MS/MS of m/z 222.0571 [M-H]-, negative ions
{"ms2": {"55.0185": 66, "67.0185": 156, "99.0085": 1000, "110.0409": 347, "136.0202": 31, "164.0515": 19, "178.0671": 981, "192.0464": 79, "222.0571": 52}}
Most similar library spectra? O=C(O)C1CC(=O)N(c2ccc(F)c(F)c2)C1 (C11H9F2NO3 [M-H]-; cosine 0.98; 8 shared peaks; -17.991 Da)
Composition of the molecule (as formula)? C11H10FNO3
Which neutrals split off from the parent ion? CO2 (carbon dioxide) to 178.0671
DBE: 7
Molecular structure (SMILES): O=C(O)C1CC(=O)N(c2cccc(F)c2)C1
Which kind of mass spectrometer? Orbitrap ID-X
Which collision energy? NCE 30
